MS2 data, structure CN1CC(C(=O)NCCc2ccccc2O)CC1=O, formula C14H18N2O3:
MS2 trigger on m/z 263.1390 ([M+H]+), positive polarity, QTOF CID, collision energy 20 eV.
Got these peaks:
strong (>30%): 121.065 220.098 263.140
medium (5-30%): 138.092 202.086
weak (<5%): 98.061 100.040 143.083
CCS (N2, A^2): 157.0
